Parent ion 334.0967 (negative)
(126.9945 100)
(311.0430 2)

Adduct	[M-H]-
Candidate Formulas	C16H18ClN3O3 (+0.9 ppm), C15H10FN9 (-1.0 ppm), C10H19F2NO9 (+3.5 ppm), C13H17F3N3O2P (+8.7 ppm); 71 CHNOPSFCl formulas within 10 ppm
Formula	C16H18ClN3O3
Smiles	Cn1nccc1C1OCCC1NC(=O)COc1cccc(Cl)c1
Instrument	Bruker timsTOF Pro 2
Collision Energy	stepped 20/40/60 eV
Ccs	187.8
